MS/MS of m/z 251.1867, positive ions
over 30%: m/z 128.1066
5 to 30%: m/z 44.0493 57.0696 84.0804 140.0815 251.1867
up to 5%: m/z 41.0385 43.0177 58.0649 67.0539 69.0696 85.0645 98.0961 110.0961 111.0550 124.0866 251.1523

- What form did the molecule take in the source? [M+H]+
- Which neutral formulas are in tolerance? C13H22N4O (+0.2 ppm), C10H23FN4O2 (-4.3 ppm)
- Which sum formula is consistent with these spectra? C13H22N4O
- Peak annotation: 128.1066 C7H14NO+; 110.0961 C7H12N+; 84.0804 C5H10N+; 57.0696 C4H9+; 44.0493 C2H6N+
- Number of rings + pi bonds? 5
- Anyone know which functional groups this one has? alcohol, tertiary amine, piperidine
- Structure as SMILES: CC1CN(Cc2nnc(C3CC3)n2C)CCC1O
- Instrument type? Orbitrap ID-X
- Collision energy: NCE 20/30/60 merged
